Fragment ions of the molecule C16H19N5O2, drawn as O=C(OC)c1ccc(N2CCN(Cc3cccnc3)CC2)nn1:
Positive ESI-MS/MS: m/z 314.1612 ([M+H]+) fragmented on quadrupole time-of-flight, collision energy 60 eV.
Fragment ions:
strong (>30%): 133.076 106.066 92.050
medium (5-30%): 119.061 94.065 83.061 79.042 65.039
